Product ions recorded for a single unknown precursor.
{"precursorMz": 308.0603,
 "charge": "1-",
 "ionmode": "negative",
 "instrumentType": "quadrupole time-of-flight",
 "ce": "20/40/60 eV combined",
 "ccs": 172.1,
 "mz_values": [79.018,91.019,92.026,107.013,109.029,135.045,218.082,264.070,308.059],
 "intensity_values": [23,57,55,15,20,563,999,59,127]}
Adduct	[M-H]-
Neutral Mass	309.0671
Fragments	264.070 C13H14NO3S-, 218.082 C12H12NO3-, 135.045 C8H7O2-, 92.026 C6H4O-, 91.019 C6H3O-
Neutral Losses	CO2 (carbon dioxide) to 264.070
Formula	C14H15NO5S
Rdbe	8
Smiles	O=C(NC1(C(=O)O)CCSC1)c1cccc2c1OCCO2
Name	3-(2,3-dihydro-1,4-benzodioxine-5-amido)thiolane-3-carboxylic acid
